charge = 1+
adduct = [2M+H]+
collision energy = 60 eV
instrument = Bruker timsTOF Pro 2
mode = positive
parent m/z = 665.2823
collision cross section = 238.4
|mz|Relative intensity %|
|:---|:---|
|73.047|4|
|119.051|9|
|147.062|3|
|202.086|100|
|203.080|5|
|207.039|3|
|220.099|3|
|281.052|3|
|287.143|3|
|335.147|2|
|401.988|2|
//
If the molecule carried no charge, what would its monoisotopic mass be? 332.1372. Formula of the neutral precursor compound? C17H20N2O5. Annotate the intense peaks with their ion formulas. 203.080 C11H11N2O2+, 202.086 C12H12NO2+, 119.051 C8H7O+. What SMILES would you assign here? O=C(O)C1COCCN1C(=O)c1cccc(CN2CCCC2=O)c1. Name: 4-{3-[(2-oxopyrrolidin-1-yl)methyl]benzoyl}morpholine-3-carboxylic acid.
